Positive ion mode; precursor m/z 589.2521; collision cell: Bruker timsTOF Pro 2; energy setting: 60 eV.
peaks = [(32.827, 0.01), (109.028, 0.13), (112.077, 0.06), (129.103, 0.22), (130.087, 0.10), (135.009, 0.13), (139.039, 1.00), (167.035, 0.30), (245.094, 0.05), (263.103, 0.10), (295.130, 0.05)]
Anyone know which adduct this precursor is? [2M+H]+
What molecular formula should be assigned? C14H18N2O5
Note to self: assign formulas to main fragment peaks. 139.039 C7H7O3+, 129.103 C6H13N2O+, 109.028 C6H5O2+
Structure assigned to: methyl 2-{3-[(1-methyl-6-oxopiperidin-3-yl)carbamoyl]furan-2-yl}acetate
In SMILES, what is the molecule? COC(=O)Cc1occc1C(=O)NC1CCC(=O)N(C)C1
